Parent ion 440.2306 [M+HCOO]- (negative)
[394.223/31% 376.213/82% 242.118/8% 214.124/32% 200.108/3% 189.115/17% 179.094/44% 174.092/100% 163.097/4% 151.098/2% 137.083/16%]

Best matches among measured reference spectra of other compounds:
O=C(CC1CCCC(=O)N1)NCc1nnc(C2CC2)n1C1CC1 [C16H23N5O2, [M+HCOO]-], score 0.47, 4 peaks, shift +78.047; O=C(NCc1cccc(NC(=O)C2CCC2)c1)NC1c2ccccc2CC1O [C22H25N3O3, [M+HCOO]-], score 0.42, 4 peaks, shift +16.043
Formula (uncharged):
C22H29N5O2
Write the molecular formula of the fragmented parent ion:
C23H30N5O4-
What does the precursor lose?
CH2O2 (formic acid from the adduct) to 394.223
Enter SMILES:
CN(C)c1cc(N2CC(O)CC2CNC(=O)c2ccc3c(c2)CCCC3)ncn1
Which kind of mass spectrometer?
Bruker timsTOF Pro 2
CE:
40 eV
Collision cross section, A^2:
228.1
